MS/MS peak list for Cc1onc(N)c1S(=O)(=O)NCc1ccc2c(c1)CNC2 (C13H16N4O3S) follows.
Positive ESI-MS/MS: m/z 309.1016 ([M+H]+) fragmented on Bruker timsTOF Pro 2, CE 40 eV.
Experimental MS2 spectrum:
strong (>30%): 117.0576 [C8H7N+] 132.0812 [C9H10N+]
medium (5-30%): 105.0695 [C8H9+] 115.0536 [C9H7+] 130.0652 [C9H8N+] 131.0732 [C9H9N+]
